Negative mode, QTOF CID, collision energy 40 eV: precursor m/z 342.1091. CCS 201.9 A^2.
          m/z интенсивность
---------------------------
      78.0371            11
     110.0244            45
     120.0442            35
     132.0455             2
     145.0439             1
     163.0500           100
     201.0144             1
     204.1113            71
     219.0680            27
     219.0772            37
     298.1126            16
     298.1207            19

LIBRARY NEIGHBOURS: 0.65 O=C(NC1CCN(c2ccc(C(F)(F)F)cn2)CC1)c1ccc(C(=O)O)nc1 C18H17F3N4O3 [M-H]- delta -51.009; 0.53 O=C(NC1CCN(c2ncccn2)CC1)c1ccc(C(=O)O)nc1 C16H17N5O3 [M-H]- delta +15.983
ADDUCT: [M-H]-
FORMULA: C17H17N3O5
FRAGMENTS: 219.0772 C11H11N2O3-, 163.0500 C8H7N2O2-, 110.0244 C5H4NO2-
SMILES: O=C(O)c1cccc(C(=O)NC2CCN(C(=O)c3ccoc3)CC2)n1
